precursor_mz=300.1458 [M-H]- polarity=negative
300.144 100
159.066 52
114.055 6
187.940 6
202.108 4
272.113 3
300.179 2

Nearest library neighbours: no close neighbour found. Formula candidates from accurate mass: C10H20ClN9 (+0.2 ppm), C10H19F4N5O (+1.7 ppm), C15H19N5O2 (-2.7 ppm), C7H21ClFN9O (-3.6 ppm), C8H24FN7S2 (+4.0 ppm); 11 CHNOPSFCl formulas within 5 ppm. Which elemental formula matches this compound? C15H19N5O2. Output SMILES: O=C(NCCNc1cc(-n2cccc2)ncn1)C1CCCO1. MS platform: Orbitrap ID-X. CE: NCE 20.
